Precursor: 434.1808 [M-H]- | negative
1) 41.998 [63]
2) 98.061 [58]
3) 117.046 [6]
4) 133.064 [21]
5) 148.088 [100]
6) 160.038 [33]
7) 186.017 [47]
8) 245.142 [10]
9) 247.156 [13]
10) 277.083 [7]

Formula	C21H24F3N5O2
Fragments	247.156 C13H19N4O-, 186.017 C8H3F3NO-, 160.038 C7H5F3N-, 148.088 C8H10N3-, 133.064 C7H7N3-, 117.046 C7H5N2-, 98.061 C5H8NO-, 41.998 CNO-
Smiles	Cn1c(CNC(=O)C2CCC2)nc2c1CN(C(=O)Nc1ccc(C(F)(F)F)cc1)CC2
Instrument	Orbitrap ID-X
Collision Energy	NCE 45%
